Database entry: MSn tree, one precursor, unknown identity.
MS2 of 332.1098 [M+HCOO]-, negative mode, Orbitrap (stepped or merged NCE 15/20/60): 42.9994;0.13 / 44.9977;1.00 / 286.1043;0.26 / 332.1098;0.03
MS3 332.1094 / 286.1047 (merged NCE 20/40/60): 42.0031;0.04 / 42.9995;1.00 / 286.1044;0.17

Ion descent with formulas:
C19H15BNO4-, minus CH2O2 gives C18H13BNO2-
- Empirical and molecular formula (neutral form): C18H14BNO2
- Any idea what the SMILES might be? OB(O)c1ccc(-n2c3ccccc3c3ccccc32)cc1
